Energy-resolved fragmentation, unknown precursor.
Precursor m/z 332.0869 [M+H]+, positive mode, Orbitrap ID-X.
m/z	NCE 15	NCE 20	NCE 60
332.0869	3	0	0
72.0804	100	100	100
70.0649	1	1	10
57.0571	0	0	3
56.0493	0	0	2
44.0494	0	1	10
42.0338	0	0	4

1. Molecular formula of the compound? C18H18ClNOS
2. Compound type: Dibenzothiepins
3. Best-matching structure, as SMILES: CN(C)CCOC1=Cc2ccccc2Sc2ccc(Cl)cc21
4. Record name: zotepine
